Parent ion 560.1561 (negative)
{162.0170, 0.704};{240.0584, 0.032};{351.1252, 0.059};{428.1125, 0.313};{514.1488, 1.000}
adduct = [M+HCOO]-
formula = C27H25ClF3N3O2
class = Stilbenes
groups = amide, nitrile, benzene ring, pyridine, trifluoromethyl, aryl chloride
smiles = CC(NC(=O)C(C)(C)Oc1ccc(C(F)(F)F)cn1)C(Cc1ccc(Cl)cc1)c1cccc(C#N)c1
instrument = Orbitrap ID-X
collision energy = NCE 15
